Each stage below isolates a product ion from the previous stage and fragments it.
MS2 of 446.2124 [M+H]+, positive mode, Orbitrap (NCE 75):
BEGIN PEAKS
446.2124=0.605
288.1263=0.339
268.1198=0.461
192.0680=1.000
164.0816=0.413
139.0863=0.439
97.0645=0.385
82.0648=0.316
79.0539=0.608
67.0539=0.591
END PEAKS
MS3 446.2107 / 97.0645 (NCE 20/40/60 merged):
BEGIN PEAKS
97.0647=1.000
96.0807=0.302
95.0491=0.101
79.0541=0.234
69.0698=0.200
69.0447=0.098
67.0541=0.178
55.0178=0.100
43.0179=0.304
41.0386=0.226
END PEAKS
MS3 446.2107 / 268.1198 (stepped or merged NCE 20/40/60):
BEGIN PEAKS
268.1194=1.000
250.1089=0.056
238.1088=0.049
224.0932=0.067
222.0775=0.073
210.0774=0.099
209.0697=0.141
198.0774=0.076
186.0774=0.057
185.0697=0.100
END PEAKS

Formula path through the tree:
C21H26F2N7O2+, minus C15H17F2N7O gives C6H9O+
C21H26F2N7O2+, minus C7H12F2N2O gives C14H14N5O+
What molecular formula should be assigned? C21H25F2N7O2. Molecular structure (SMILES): C12CCC(COC1)N2c1nc(-c2cnc(N)cc2C(F)F)nc(N2C3CCC2COC3)n1.
